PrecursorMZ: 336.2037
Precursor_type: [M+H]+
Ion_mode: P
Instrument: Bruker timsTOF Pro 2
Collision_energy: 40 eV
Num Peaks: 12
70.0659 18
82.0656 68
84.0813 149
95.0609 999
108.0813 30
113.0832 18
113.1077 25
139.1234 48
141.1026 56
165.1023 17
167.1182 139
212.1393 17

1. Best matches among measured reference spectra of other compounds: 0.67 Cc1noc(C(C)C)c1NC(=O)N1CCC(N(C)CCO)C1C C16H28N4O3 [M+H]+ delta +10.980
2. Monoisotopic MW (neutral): 335.1957
3. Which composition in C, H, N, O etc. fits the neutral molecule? C16H25N5O3
4. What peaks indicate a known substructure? 84.0813 = tetrahydropyridinium (piperidine type)
5. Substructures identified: amide; lactam; tertiary amine; pyrazole
6. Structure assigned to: 2-[(1-methyl-1H-pyrazol-5-yl)methoxy]-N-[1-(1-methyl-2-oxopiperidin-3-yl)azetidin-3-yl]acetamide
7. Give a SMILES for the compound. C(=O)(COCc1ccnn1C)NC1CN(C2CCCN(C)C2=O)C1
